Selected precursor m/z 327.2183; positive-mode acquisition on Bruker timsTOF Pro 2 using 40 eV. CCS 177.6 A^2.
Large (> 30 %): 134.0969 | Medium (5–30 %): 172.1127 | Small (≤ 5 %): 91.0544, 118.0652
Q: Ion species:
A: [M+H]+
Q: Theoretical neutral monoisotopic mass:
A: 326.2107
Q: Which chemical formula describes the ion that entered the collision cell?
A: C19H27N4O+
Q: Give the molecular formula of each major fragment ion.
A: 172.1127 C12H14N+, 134.0969 C9H12N+
Q: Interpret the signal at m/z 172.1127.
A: C12H14N+
Q: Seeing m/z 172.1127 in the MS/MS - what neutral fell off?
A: C7H13N3O
Q: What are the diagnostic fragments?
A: 91.0544 = benzyl/tropylium
Q: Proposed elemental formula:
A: C19H26N4O
Q: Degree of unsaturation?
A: 9
Q: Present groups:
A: amide; tertiary amine; benzene ring; piperidine; pyrazole
Q: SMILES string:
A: Cc1cnn(C2CCCN(C(=O)C(c3ccccc3)N(C)C)C2)c1
Q: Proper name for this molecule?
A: 2-(dimethylamino)-1-[3-(4-methyl-1H-pyrazol-1-yl)piperidin-1-yl]-2-phenylethan-1-one
